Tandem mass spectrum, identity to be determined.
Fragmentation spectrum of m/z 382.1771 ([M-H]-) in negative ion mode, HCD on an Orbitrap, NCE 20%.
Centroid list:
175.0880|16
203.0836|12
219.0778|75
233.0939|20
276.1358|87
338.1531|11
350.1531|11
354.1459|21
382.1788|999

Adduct [M-H]- -> M = 382.1771 + 1.0073 = 383.1844 Da
Exam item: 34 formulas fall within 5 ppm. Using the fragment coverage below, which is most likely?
C21H25N3O4 -0.3 ppm, 100%
C14H25N9O2S -2.1 ppm, 100%
C18H26FN3O5 -3.3 ppm, 100%
Coverage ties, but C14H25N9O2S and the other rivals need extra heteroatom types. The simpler C21H25N3O4 is right (-0.3 ppm; RDBE 11).
Proposed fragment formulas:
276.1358 C14H18N3O3-, loss of C7H6O
219.0778 C11H11N2O3-, loss of C10H13NO
Parts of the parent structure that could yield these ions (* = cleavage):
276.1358 *CN(CCO)C(=O)c1ccc2c(c1)NC(=O)C(C)N2C
Hence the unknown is COc1ccccc1CN(CCO)C(=O)c1ccc2c(c1)NC(=O)C(C)N2C, corresponding to C21H25N3O4.
